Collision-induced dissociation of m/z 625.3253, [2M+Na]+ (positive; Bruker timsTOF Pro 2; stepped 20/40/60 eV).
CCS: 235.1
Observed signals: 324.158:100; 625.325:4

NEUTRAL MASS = 301.1678
FORMULA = C18H23NO3
